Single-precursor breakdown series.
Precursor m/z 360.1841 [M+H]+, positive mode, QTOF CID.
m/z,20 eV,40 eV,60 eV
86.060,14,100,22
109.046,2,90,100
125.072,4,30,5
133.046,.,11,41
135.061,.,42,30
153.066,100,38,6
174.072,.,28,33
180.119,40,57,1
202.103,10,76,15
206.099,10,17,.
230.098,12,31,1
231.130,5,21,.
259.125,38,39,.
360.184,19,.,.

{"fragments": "206.099 C12H13FNO+; 180.119 C11H15FN+; 174.072 C11H9FN+; 135.061 C9H8F+; 133.046 C9H6F+; 109.046 C7H6F+; 86.060 C4H8NO+", "formula": "C18H22FN5O2", "smiles": "CN(C)C(=O)Cn1cc(C(=O)N2CCCC2Cc2ccc(F)cc2)nn1"}
